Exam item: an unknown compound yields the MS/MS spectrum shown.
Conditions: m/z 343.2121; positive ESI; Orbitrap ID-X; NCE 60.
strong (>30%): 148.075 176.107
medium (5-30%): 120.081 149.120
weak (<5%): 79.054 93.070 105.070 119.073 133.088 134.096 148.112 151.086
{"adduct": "[M+H]+", "neutral_mass": "342.2056", "precursor_ion": "C19H27N4O2+", "fragments": "176.107 C11H14NO+, 149.120 C10H15N+, 148.112 C10H14N+, 148.075 C9H10NO+, 120.081 C8H10N+", "formula": "C19H26N4O2", "rdbe": "9", "groups": "amide, aniline nitrogen, benzene ring, piperidine", "name": "3-{1-[4-(DIETHYLAMINO)BENZOYL]PIPERIDIN-4-YL}-1,2-OXAZOL-5-AMINE", "smiles": "c1cc(N(CC)CC)ccc1C(=O)N1CCC(c2cc(N)on2)CC1"}
